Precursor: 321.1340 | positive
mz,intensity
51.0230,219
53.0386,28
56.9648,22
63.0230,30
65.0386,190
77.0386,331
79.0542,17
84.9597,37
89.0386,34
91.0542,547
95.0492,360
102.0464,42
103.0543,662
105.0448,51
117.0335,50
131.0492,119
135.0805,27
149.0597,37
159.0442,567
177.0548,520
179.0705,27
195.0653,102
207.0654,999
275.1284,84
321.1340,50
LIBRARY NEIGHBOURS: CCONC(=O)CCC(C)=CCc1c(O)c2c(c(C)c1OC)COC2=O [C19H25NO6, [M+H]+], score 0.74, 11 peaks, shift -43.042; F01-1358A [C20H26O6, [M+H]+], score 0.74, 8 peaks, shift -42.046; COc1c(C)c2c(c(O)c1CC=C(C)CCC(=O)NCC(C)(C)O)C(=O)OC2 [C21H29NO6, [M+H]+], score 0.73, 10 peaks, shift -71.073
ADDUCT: [M+H]+
CANDIDATE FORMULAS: C14H21FO7 (-1.3 ppm), C10H17F5N4O2 (-1.4 ppm), C17H20O6 (+2.3 ppm), C12H22Cl2N6 (-4.9 ppm); 27 CHNOPSFCl formulas within 5 ppm
FORMULA: C17H20O6
NP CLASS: Polyketides; Cyclic polyketides
SMILES: OC(=O)CCC(C)=CCc1c(O)c2c(c(C)c1OC)COC2=O
NAME: mycophenolic acid
MAIN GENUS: Penicillium
INSTRUMENT: Orbitrap ID-X, MSn scans merged into one pseudo-MS2
COLLISION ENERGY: merged NCE 20/30/40/60
